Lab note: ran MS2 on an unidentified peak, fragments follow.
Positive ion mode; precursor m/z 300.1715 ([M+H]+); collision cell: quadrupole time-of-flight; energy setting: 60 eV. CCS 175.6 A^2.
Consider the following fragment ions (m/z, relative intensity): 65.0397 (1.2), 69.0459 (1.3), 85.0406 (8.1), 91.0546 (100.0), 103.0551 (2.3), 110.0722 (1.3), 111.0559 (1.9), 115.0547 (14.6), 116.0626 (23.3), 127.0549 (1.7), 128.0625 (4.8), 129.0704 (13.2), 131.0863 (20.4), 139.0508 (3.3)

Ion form [M+H]+; neutral M computed as 300.1715 - 1.0073 = 299.1642.
There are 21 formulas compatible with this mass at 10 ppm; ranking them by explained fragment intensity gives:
C17H21N3O2 +2.8 ppm, 93%
C10H18FN9O +8.0 ppm, 91%
C10H21N9S +0.5 ppm, 89%
C12H19F2N7 -9.3 ppm, 89%
C14H22FN3O3 -1.0 ppm, 78%
Parsimony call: C17H21N3O2 (+2.8 ppm, RDBE 9) beats C10H18FN9O, which covers the fragments equally but needs more heteroatom kinds.
Assign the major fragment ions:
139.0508 C6H7N2O2+, loss of C11H15N
131.0863 C10H11+, loss of C7H11N3O2
129.0704 C10H9+, loss of C7H13N3O2
128.0625 C10H8+, loss of C7H14N3O2
116.0626 C9H8+, loss of C8H14N3O2
115.0547 C9H7+, loss of C8H15N3O2
91.0546 C7H7+, loss of C10H15N3O2; benzyl/tropylium
85.0406 C3H5N2O+, loss of C14H17NO
Bond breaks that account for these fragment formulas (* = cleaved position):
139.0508 *C(=O)CCc1nnc(C)o1
131.0863 *C1CCc2ccccc2C1
129.0704 *C1CCc2ccccc2C1
116.0626 *CCc1ccccc1C*
These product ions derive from Cc1nnc(CCC(=O)N(C)C2CCc3ccccc3C2)o1, molecular formula C17H21N3O2.
